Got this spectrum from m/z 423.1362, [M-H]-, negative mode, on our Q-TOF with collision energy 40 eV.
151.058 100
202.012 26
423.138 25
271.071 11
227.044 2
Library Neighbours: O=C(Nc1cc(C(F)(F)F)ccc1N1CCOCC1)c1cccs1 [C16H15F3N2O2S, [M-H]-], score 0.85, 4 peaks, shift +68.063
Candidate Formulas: C21H23F3N2O2S (+0.6 ppm), C12H24ClF3N6O5 (-3.3 ppm), C17H32Cl2F2O3S (+4.1 ppm), C15H30F2O7S2 (+8.0 ppm), C24H19F3N2O2 (+8.5 ppm); 219 CHNOPSFCl formulas within 10 ppm
Formula: C21H23F3N2O2S
Smiles: c1cc(N2CCOCC2)cc(C(F)(F)F)c1NC(=O)c1cc2c(s1)CCCCC2
Name: N-[4-(morpholin-4-yl)-2-(trifluoromethyl)phenyl]-4H,5H,6H,7H,8H-cyclohepta[b]thiophene-2-carboxamide
